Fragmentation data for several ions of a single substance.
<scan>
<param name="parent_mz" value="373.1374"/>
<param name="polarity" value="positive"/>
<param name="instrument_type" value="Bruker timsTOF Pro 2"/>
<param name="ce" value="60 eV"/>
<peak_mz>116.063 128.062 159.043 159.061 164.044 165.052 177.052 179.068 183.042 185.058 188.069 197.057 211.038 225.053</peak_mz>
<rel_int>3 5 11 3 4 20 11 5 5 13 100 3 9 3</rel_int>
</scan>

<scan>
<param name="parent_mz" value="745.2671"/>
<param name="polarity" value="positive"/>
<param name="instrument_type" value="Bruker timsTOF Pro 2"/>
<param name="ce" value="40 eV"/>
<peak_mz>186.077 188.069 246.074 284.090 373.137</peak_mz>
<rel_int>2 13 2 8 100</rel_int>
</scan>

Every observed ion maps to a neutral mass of 372.1301 from 373.1374 as [M+H]+, 372.1299 from 745.2671 as [2M+H]+.
- what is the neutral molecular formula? C17H19F3N2O4
- Exercise: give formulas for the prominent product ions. from the [M+H]+ precursor, 211.038 C11H6F3O+; 197.057 C11H8F3+; 188.069 C9H9F3N+; 185.058 C10H8F3+; 183.042 C10H6F3+
- SMILES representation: CN(CC(=O)O)C(=O)C1CCC(=O)N(C)C1c1ccc(C(F)(F)F)cc1
- Name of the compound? 2-(N-methyl-1-{1-methyl-6-oxo-2-[4-(trifluoromethyl)phenyl]piperidin-3-yl}formamido)acetic acid
